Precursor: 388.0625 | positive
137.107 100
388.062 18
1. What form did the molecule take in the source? [M+H]+
2. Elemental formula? C13H18IN5O
3. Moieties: amide, pyrazole
4. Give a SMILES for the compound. Cn1ncc(I)c1C(=O)NCc1cc(C(C)(C)C)n[nH]1
5. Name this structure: N-[(5-tert-butyl-1H-pyrazol-3-yl)methyl]-4-iodo-1-methyl-1H-pyrazole-5-carboxamide
6. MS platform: Orbitrap ID-X
7. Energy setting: NCE 20%
